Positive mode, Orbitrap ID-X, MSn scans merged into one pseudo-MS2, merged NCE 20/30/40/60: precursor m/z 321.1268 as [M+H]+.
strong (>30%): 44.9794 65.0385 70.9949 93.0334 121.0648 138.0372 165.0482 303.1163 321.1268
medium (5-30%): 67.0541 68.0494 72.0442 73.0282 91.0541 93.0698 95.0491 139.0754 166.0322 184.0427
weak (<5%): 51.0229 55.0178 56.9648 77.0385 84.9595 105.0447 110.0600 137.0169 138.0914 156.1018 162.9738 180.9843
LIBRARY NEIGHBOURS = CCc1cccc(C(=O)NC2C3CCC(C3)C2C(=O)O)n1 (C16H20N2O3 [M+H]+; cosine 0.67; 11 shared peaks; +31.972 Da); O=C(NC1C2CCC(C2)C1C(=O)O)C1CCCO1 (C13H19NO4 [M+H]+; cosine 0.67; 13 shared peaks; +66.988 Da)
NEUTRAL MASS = 320.1195
CANDIDATE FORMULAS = C16H20N2O3S (+0.2 ppm), C16H17F5O (-1.4 ppm), C9H20N8OS2 (-2.0 ppm); 29 CHNOPSFCl formulas within 5 ppm
FORMULA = C16H20N2O3S
FRAGMENTS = 165.0482 C8H9N2S+, 138.0372 C7H8NS+, 121.0648 C8H9O+, 93.0334 C6H5O+, 65.0385 C5H5+
GROUPS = carboxylic acid; amide; thiazole
SMILES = O=C(Cc1csc(C2CC2)n1)NC1C2CCC(C2)C1C(=O)O
